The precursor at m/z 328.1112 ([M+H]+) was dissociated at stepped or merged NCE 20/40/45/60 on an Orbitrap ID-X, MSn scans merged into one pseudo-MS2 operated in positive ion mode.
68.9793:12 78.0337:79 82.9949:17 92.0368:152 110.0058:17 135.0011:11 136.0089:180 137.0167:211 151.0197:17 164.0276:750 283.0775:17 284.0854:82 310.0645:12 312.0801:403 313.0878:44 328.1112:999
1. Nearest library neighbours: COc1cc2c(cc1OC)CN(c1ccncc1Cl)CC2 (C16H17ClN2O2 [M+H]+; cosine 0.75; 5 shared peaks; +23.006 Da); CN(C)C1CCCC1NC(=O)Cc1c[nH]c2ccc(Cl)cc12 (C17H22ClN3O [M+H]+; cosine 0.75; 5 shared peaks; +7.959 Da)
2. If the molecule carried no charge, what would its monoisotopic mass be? 327.1041
3. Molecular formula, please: C17H17N3O2S
4. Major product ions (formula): 312.0801 C16H14N3O2S+, 164.0276 C7H6N3S+, 137.0167 C6H5N2S+
5. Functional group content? methoxy; benzene ring; pyridine; thiazole
6. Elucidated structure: COc1cc2c(cc1OC)CN(c1nc3cnccc3s1)CC2
